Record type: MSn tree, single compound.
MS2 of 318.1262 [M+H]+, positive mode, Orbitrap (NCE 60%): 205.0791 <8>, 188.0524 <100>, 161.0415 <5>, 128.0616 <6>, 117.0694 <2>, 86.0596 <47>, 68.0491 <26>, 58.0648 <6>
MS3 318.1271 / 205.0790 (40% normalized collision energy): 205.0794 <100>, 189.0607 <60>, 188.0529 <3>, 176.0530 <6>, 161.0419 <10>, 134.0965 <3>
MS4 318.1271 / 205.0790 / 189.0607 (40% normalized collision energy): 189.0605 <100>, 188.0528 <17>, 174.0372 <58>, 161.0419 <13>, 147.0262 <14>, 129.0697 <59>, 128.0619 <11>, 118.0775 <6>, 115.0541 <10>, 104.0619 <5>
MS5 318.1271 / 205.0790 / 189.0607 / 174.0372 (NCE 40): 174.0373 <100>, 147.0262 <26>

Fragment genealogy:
C16H20N3O2S+, minus C5H7NO2 gives C11H13N2S+, minus H2N gives C11H11NS+, minus CH3 gives C10H8NS+
Q: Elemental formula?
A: C16H19N3O2S
Q: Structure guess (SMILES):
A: C1C(O)CNC1C(=O)NCc1ccc(-c2scnc2C)cc1
